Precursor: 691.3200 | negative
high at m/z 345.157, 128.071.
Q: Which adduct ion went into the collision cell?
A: [2M-H]-
Q: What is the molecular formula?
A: C17H22N4O4
Q: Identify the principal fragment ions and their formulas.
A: 345.157 C17H21N4O4-, 128.071 C6H10NO2-
Q: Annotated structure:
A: COc1ccc2c(c1)nc(CNC(=O)N1CCCC(C(=O)O)C1)n2C
Q: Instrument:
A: Bruker timsTOF Pro 2
Q: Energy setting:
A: 20/40/60 eV combined
Q: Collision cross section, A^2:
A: 257.4
